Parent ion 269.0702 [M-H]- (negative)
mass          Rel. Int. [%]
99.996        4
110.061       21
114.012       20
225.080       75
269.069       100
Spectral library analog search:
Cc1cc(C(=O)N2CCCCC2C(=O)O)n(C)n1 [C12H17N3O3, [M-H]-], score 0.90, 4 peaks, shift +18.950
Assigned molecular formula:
C12H15ClN2O3
Ion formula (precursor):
C12H14ClN2O3-
Loss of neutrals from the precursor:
CO2 (carbon dioxide) to 225.080
In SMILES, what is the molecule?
Cn1cc(Cl)cc1C(=O)N1CCCCC1C(=O)O
Give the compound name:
(2R)-1-(4-chloro-1-methyl-1H-pyrrole-2-carbonyl)piperidine-2-carboxylic acid
Instrument:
Bruker timsTOF Pro 2
Which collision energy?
20 eV
